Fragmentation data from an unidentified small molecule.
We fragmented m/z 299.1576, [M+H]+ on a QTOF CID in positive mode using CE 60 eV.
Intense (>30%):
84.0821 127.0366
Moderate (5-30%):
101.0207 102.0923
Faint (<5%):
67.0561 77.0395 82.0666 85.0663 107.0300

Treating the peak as [M+H]+ leaves a neutral of 299.1576 - 1.0073 = 298.1503 Da.
Filtering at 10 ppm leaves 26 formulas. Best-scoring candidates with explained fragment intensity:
C10H18N8O3 +0.5 ppm, 98%
C15H20F2N2O2 +3.5 ppm, 100%
C15H23FN2OS -4.0 ppm, 100%
C10H23FN4O3S +9.5 ppm, 97%
Tied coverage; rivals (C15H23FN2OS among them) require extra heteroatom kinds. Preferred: C15H20F2N2O2, +3.5 ppm, RDBE 6.
MS2 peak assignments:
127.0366 C7H5F2+, loss of C8H16N2O2
102.0923 C5H12NO+, loss of C10H9F2NO
85.0663 C5H9O+, loss of C10H12F2N2O
84.0821 C5H10N+, loss of C10H11F2NO2
82.0666 C5H8N+, loss of C10H13F2NO2
Matched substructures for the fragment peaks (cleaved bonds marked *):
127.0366 *C(*)c1ccc(F)c(F)c1
102.0923 *N1CCCC1CO
85.0663 *CCCC(*)CO
84.0821 *CC1CCCN1*
Record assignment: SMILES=CC(CNC(=O)N1CCCC1CO)c1ccc(F)c(F)c1; formula=C15H20F2N2O2
Isomeric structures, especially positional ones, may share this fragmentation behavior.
